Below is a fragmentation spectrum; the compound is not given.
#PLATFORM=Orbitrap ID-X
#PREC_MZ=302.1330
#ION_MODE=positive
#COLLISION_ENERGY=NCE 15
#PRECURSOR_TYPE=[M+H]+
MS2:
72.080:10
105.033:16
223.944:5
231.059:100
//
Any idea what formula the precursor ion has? C16H20N3OS+
Product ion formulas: 231.059 C12H11N2OS+, 105.033 C7H5O+, 72.080 C4H10N+
m/z 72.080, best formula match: C4H10N+
Neutral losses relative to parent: C4H9N (pyrrolidine) to 231.059
Chemical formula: C16H19N3OS
Groups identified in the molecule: amide; tertiary amine; benzene ring; pyrrolidine; thiazole
Putative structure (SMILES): Cc1nc(NC(=O)c2ccccc2)sc1CN1CCCC1
